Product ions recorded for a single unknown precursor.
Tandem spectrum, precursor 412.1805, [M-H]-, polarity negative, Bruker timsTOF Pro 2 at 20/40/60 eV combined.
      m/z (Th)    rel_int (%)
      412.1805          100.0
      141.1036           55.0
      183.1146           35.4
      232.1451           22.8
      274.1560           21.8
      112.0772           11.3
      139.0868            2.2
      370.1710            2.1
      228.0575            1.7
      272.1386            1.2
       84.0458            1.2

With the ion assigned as [M-H]-, the free molecule has mass 412.1805 + 1.0073 = 413.1878.
Formula: C23H28ClN3O2, +1.9 ppm, RDBE 11 (one of 92 candidates at 10 ppm).
Main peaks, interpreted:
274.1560 C15H20N3O2-, loss of C8H7Cl
232.1451 C13H18N3O-, loss of C10H9ClO
183.1146 C9H15N2O2-, loss of C14H12ClN
141.1036 C7H13N2O-, loss of C16H14ClNO
112.0772 C6H10NO-, loss of C17H17ClN2O
Cleavage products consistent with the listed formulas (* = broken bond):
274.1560 *N(CC(=O)NC1CCN(C(C)=O)CC1)c1ccccc1
232.1451 *N1CCC(NC(=O)CN(*)c2ccccc2)CC1
183.1146 *CC(=O)NC1CCN(C(C)=O)CC1
141.1036 *NC1CCN(C(C)=O)CC1
In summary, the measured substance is CC(=O)N1CCC(NC(=O)CN(c2ccccc2)C(C)c2ccc(Cl)cc2)CC1, of composition C23H28ClN3O2.
Mirror-image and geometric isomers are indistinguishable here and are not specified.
